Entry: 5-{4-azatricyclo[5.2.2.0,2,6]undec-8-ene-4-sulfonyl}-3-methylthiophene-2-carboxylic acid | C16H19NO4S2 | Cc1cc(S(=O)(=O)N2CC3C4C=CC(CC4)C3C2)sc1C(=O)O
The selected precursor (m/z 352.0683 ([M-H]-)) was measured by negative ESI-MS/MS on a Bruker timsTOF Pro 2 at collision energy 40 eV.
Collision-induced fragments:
**STRONG (> 30 %)** 308.079 [C15H18NO2S2-]
**MEDIUM (5–30 %)** 70.996 159.966 [C5H4O2S2-] 212.075 [C10H14NO2S-]
**WEAK (≤ 5 %)** 97.012 [C5H5S-] 160.974 [C5H5O2S2-] 280.048 [C13H14NO2S2-]
CCS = 180.3
